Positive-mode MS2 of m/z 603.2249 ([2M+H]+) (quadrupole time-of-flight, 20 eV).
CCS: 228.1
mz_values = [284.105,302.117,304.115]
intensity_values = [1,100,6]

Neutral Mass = 301.1096
Formula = C12H19N3O4S
